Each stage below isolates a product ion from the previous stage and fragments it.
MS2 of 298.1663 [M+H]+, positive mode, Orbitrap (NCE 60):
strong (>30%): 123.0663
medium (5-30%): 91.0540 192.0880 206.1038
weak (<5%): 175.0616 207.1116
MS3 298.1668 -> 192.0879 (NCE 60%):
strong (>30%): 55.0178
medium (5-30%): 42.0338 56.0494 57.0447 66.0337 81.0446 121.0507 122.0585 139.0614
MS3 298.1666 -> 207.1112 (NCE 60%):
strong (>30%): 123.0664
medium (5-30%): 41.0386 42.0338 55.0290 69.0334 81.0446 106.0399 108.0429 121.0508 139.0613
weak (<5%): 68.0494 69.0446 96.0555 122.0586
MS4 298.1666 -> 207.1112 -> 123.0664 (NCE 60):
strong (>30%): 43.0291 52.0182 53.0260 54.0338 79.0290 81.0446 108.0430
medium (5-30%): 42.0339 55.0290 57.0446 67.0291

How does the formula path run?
C16H20N5O+ -(C8H10)-> C8H10N5O+
C16H20N5O+ -(C7H7)-> C9H13N5O+ -(C4H6NO)-> C5H7N4+
What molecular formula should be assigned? C16H19N5O. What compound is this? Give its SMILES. Cn1ncc(-c2noc(C(C)(C)Cc3ccccc3)n2)c1N.
